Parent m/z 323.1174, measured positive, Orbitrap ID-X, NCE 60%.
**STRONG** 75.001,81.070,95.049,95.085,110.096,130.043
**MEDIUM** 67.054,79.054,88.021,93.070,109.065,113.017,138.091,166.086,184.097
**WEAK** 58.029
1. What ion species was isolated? [M+H]+
2. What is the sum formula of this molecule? C14H18N4O3S
3. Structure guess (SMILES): C(C)c1nnc(NC(=O)CN2C(=O)C3CCCCC3C2=O)s1
